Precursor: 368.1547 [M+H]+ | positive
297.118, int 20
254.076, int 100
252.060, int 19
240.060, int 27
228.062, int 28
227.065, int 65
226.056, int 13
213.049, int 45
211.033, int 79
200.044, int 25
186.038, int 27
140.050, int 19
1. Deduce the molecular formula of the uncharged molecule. C19H21N5OS
2. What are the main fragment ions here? 297.118 C16H17N4S+; 254.076 C14H12N3S+; 252.060 C14H10N3S+; 240.060 C13H10N3S+; 228.062 C12H10N3S+; 213.049 C12H9N2S+; 211.033 C12H7N2S+
3. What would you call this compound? N-ethyl-4-{6-phenylthieno[2,3-d]pyrimidin-4-yl}piperazine-1-carboxamide
4. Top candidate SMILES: CCNC(=O)N1CCN(c2ncnc3sc(-c4ccccc4)cc23)CC1
5. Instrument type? Bruker timsTOF Pro 2
6. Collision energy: 60 eV
7. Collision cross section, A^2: 192.1
